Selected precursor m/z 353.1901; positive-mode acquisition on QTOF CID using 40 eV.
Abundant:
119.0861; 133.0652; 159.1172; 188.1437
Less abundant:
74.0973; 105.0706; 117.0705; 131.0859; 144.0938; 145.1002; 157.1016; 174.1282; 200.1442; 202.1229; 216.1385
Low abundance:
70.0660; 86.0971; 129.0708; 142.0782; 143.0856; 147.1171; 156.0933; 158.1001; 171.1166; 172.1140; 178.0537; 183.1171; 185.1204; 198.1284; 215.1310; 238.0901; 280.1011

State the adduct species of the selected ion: [M+H]+
How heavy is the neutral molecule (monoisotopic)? 352.1821
Ion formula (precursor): C18H29N2O3S+
What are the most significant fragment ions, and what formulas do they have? 188.1437 C13H18N+; 159.1172 C12H15+; 119.0861 C9H11+
Peak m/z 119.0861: C9H11+
What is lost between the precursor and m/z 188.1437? C5H11NO3S
Which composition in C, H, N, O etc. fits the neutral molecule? C18H28N2O3S
What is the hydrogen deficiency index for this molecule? 6
Predicted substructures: amide; sulfonamide; benzene ring; pyrrolidine
Resolved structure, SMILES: CCN(CC)S(=O)(=O)CC(=O)N1CCC(c2ccc(C)cc2C)C1
